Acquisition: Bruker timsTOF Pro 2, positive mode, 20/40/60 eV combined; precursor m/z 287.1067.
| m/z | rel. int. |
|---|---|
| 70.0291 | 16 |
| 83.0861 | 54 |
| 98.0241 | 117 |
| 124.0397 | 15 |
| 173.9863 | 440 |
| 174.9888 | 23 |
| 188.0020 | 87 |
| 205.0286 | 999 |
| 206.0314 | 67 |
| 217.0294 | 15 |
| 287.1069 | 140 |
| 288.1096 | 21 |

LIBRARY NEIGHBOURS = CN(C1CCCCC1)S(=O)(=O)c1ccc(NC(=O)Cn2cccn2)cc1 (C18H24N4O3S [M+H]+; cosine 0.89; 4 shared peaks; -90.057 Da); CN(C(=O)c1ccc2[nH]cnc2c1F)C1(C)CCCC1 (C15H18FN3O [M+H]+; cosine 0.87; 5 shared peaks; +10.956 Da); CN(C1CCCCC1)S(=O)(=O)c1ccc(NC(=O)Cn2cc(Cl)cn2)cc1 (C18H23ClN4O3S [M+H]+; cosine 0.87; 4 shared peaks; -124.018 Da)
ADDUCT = [M+H]+
FORMULA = C12H18N2O4S
FRAGMENTS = 205.0286 C6H9N2O4S+; 188.0020 C6H6NO4S+; 173.9863 C5H4NO4S+; 83.0861 C6H11+
SMILES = CNS(=O)(=O)c1ccc(C(=O)NCC2(C)CCC2)o1
NAME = N-[(1-methylcyclobutyl)methyl]-5-(methylsulfamoyl)furan-2-carboxamide
